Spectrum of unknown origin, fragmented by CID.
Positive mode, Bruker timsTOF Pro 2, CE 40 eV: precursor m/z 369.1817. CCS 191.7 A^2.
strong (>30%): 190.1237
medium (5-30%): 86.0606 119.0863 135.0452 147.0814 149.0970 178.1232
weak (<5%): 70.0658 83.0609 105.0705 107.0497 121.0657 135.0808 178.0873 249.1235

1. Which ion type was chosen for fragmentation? [M+H]+
2. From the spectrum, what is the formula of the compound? C21H24N2O4
3. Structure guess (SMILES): Cc1ccc2c(c1)CN(C(C)C(=O)NCc1ccc(C(=O)O)cc1)CCO2
